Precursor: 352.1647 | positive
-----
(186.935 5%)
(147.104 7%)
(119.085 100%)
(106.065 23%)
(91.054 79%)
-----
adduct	[M+H]+
neutral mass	351.1583
formula	C20H21N3O3
precursor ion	C20H22N3O3+
diagnostic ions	91.054 = benzyl/tropylium
smiles	CC(C)(C(=O)Nc1ccc(CC2NC(=O)NC2=O)cc1)c1ccccc1
instrument	Orbitrap ID-X
collision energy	NCE 60
